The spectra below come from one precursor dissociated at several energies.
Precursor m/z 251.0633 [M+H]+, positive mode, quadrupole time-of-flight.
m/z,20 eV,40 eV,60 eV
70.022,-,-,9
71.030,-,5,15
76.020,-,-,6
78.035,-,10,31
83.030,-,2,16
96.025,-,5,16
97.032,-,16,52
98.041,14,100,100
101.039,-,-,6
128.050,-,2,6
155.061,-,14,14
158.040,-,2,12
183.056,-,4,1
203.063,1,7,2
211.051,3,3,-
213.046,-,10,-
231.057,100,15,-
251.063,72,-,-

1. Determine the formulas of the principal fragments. 231.057 C12H8FN2O2+; 97.032 C5H4FN+; 96.025 C5H3FN+
2. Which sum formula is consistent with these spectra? C12H8F2N2O2
3. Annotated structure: O=C(Nc1cc(O)cc(F)c1)c1ccncc1F
